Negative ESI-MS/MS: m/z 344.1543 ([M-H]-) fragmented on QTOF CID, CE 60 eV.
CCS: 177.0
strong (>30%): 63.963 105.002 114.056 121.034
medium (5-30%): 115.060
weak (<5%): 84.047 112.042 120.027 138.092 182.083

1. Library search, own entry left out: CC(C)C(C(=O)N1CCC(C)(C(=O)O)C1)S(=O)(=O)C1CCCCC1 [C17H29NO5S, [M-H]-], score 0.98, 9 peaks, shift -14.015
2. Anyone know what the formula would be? C16H27NO5S
3. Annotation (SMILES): CC(C)C(C(=O)N1CCC(C(=O)O)C1)S(=O)(=O)C1CCCCC1
4. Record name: 1-[2-(cyclohexanesulfonyl)-3-methylbutanoyl]pyrrolidine-3-carboxylic acid
